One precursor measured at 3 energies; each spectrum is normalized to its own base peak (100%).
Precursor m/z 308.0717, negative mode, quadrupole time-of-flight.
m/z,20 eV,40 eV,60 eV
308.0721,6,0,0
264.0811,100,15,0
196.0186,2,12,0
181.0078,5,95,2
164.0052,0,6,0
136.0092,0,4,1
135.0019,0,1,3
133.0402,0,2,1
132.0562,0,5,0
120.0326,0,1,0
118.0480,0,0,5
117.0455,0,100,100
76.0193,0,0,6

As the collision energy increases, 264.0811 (C12H14N3O2S-) gives way to 117.0455 (C7H5N2-) as the dominant ion.
{"adduct": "[M-H]-", "fragments": "264.0811 C12H14N3O2S-, 196.0186 C7H6N3O2S-, 181.0078 C7H5N2O2S-, 117.0455 C7H5N2-", "formula": "C13H15N3O4S", "smiles": "C1C(C)C(C(=O)O)CN1S(=O)(=O)c1cnc(C)c(C#N)c1", "name": "rac-(3R,4R)-1-[(5-cyano-6-methylpyridin-3-yl)sulfonyl]-4-methylpyrrolidine-3-carboxylic acid"}
